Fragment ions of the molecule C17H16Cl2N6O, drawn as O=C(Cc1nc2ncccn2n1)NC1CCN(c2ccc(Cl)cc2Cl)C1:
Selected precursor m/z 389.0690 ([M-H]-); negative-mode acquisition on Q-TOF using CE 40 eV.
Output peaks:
# Peak m/z, abundance, Annotation
133.052, 100, C6H5N4-
119.037, 49, C5H3N4-
138.035, 16, 
104.027, 8, 
158.046, 8, C7H4N5-
159.031, 7, C7H3N4O-
159.971, 7, C6H4Cl2N-
161.085, 6, 
Ion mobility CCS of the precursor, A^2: 193.2
